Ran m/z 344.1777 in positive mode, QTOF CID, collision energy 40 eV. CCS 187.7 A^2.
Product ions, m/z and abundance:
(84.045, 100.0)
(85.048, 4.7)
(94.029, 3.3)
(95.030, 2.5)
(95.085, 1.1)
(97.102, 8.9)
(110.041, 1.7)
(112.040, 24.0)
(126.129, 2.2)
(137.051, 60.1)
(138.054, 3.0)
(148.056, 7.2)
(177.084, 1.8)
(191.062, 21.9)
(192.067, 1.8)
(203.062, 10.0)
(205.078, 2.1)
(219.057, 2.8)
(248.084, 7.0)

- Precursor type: [M+NH4]+
- Molecule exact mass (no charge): 326.1442
- Which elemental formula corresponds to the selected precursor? C16H24F2N3O3+
- Annotate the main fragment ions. 148.056 C9H7FN+, 94.029 C5H4NO+, 84.045 C4H6NO+
- Label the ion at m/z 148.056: C9H7FN+
- m/z 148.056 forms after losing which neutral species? C7H17FN2O3
- Best-fit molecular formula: C16H20F2N2O3
- Unsaturation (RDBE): 7
- Which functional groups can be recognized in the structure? amide; benzene ring; morpholine; aryl fluoride
- What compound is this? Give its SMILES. O=C(CCc1cc(F)ccc1F)NCCC(=O)N1CCOCC1
- Compound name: 3-(2,5-difluorophenyl)-N-[3-(morpholin-4-yl)-3-oxopropyl]propanamide
